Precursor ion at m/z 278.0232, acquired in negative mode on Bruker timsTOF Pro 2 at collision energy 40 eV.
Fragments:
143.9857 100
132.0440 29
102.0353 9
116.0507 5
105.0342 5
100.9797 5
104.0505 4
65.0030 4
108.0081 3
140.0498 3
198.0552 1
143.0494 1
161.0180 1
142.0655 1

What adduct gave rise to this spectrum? [M-H]-
Exact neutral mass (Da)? 279.0298
Elemental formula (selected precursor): C13H9ClNO4-
What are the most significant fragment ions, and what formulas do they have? 143.9857 C5H3ClNO2-; 132.0440 C8H6NO-; 116.0507 C8H6N-; 105.0342 C7H5O-; 102.0353 C7H4N-
m/z 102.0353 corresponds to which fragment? C7H4N-
Identify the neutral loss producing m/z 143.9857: C8H6O2
Suggest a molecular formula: C13H10ClNO4
How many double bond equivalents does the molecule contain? 9
List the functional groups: carboxylic acid; amide; benzene ring; furan; aryl chloride
Candidate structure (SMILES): O=C(O)c1cccc(CNC(=O)c2ccc(Cl)o2)c1
